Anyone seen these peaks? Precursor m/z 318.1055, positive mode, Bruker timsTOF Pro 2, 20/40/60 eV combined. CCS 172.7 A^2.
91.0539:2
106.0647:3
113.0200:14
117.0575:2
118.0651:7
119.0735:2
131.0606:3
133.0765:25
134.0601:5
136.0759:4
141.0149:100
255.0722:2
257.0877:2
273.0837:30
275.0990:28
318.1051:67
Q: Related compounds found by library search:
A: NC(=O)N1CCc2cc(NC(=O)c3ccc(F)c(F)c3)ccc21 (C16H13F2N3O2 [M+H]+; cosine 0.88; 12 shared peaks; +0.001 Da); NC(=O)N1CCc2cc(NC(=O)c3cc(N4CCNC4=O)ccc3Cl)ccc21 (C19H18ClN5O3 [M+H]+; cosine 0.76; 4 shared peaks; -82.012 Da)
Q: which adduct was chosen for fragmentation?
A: [M+H]+
Q: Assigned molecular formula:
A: C16H13F2N3O2
Q: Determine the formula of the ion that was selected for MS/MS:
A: C16H14F2N3O2+
Q: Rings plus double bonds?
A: 11
Q: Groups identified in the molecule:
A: amide, urea, benzene ring, aryl fluoride
Q: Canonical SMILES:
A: NC(=O)N1CCc2cc(NC(=O)c3c(F)cccc3F)ccc21
